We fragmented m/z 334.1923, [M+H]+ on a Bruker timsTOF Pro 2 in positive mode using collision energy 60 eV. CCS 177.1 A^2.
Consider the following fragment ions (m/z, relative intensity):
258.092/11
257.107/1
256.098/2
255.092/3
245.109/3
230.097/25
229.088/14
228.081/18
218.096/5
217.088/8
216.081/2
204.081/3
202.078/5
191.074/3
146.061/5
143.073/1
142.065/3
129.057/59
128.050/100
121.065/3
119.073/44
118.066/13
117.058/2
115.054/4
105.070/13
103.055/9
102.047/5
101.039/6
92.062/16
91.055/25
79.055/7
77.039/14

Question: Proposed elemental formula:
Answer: C21H23N3O
Question: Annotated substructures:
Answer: amide, tertiary amine, benzene ring, pyridine
Question: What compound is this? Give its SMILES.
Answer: CCN(C)Cc1cccc(CNC(=O)c2nccc3ccccc23)c1
Question: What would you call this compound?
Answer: N-[(3-{[ethyl(methyl)amino]methyl}phenyl)methyl]isoquinoline-1-carboxamide
